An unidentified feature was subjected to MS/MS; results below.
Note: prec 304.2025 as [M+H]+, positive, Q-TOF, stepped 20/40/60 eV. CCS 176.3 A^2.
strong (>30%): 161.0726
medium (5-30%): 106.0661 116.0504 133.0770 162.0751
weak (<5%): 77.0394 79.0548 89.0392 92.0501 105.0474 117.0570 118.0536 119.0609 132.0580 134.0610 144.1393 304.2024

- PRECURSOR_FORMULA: C17H26N3O2+
- Suggest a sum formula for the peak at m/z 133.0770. C8H9N2+
- Which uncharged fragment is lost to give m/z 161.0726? C8H17NO
- Which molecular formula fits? C17H25N3O2
- What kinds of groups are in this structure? alcohol, secondary amine, furan, pyrazole
- Structure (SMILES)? Cc1ccc(-c2n[nH]cc2CNCC(O)C2CCCCC2)o1
